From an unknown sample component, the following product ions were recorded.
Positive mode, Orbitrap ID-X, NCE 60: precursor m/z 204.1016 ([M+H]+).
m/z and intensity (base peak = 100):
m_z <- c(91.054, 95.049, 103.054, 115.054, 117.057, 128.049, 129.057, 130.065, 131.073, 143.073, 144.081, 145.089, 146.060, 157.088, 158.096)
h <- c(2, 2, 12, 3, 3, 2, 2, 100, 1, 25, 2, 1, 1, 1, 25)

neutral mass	203.0946
precursor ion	C12H14NO2+
fragments	158.096 C11H12N+, 143.073 C10H9N+, 130.065 C9H8N+
neutral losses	CH2O2 (formic acid (or H2O + CO)) to 158.096, C3H6O2 (C3H6O2 (methyl acetate or propionic acid)) to 130.065
diagnostic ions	130.065 = indolylmethyl (quinolinium)
formula	C12H13NO2
rdbe	7
groups	carboxylic acid; benzene ring; indole
name	2-(1-ethyl-1H-indol-3-yl)acetic acid
smiles	CCn1cc(CC(=O)O)c2ccccc21
